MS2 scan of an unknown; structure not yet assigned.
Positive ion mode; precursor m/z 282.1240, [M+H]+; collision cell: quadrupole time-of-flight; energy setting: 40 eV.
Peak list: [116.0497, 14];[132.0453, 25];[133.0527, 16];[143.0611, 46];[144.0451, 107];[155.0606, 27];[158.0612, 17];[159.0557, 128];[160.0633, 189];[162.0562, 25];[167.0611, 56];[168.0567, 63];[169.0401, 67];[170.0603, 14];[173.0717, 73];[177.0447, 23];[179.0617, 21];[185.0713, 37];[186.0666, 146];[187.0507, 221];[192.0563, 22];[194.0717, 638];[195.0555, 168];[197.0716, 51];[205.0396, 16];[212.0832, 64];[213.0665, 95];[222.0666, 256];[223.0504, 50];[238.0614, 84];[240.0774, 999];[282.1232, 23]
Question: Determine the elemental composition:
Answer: C16H15N3O2
Question: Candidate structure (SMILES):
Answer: CC1CC(C#N)(C(=O)Nc2ccc3cc[nH]c(=O)c3c2)C1
